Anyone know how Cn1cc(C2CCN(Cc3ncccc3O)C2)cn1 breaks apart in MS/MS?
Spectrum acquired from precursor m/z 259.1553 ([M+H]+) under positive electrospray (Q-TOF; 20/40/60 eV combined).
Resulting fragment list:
80.0503 (30%)(C5H6N+) 94.0658 (5%)(C6H8N+) 95.0612 (20%)(C5H7N2+) 108.0449 (80%)(C6H6NO+) 108.0818 (2%)(C7H10N+) 123.0922 (33%)(C7H11N2+) 133.0774 (3%)(C8H9N2+) 135.0919 (22%)(C8H11N2+) 137.0713 (14%)(C7H9N2O+) 152.1187 (100%)(C8H14N3+) 164.1187 (19%)(C9H14N3+) 259.1562 (99%)(C14H19N4O+)
